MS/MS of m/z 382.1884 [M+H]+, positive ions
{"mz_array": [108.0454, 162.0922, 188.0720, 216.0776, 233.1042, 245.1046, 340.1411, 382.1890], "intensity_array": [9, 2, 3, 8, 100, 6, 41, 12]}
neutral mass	381.1801
formula	C20H23N5O3
precursor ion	C20H24N5O3+
fragments	340.1411 C17H18N5O3+; 245.1046 C12H13N4O2+; 233.1042 C11H13N4O2+; 216.0776 C11H10N3O2+; 108.0454 C6H6NO+
neutral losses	C3H6 (propene) to 340.1411
rdbe	12
smiles	COc1ccc(-n2nnc(C(=O)NCc3ccc(OC(C)C)nc3)c2C)cc1
name	1-(4-methoxyphenyl)-5-methyl-N-{[6-(propan-2-yloxy)pyridin-3-yl]methyl}-1H-1,2,3-triazole-4-carboxamide
instrument	Bruker timsTOF Pro 2
collision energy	20 eV
ccs	207.5
